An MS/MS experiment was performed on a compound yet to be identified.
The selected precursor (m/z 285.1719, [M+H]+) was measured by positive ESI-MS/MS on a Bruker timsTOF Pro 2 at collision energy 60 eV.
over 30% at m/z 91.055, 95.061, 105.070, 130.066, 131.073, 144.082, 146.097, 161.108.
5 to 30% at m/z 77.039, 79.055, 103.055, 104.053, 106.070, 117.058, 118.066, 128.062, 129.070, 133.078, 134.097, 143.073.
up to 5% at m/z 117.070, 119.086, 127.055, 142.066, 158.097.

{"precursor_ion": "C16H21N4O+", "fragments": "161.108 C10H13N2+, 146.097 C10H12N+, 144.082 C10H10N+, 131.073 C9H9N+, 95.061 C5H7N2+", "formula": "C16H20N4O", "rdbe": "9", "name": "2-(4-methyl-1H-pyrazol-1-yl)-N-[(5,6,7,8-tetrahydroquinolin-2-yl)methyl]acetamide", "smiles": "n1(CC(=O)NCc2ccc3c(n2)CCCC3)cc(C)cn1"}
